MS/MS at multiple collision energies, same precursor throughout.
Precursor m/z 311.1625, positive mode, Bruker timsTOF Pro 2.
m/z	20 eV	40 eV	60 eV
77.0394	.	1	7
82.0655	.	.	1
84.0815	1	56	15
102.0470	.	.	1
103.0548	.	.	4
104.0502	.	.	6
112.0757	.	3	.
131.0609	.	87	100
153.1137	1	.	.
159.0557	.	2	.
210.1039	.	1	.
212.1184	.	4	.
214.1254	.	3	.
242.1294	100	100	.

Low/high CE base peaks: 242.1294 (C14H16N3O+) / 131.0609 (C8H7N2+).
Adduct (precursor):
[M+H]+
Annotated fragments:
242.1294 C14H16N3O+, 131.0609 C8H7N2+, 84.0815 C5H10N+
Candidate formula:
C16H18N6O
SMILES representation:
C1CC(Cn2ccnn2)N(C(=O)Cc2ccc3[nH]ncc3c2)C1
